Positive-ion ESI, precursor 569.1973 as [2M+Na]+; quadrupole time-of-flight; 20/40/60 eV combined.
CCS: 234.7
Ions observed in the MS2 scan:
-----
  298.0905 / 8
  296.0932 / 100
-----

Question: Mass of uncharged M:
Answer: 273.1035
Question: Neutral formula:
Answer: C12H19NO4S
Question: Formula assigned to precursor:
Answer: C24H38N2NaO8S2+
